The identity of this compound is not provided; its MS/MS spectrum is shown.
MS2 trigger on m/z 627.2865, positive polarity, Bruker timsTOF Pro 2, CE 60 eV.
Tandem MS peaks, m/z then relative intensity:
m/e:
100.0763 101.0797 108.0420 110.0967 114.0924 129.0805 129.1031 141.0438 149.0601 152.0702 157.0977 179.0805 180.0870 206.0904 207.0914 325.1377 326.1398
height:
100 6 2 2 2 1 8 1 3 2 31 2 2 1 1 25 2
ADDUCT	[2M+Na]+
NEUTRAL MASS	302.1491
PRECURSOR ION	C28H36N12NaO4+
FRAGMENTS	157.0977 C7H13N2O2+, 129.1031 C6H13N2O+, 100.0763 C5H10NO+
FORMULA	C14H18N6O2
RDBE	9
SMILES	CC1OCCN(Cc2nnnn2-c2ccccc2)C1C(N)=O
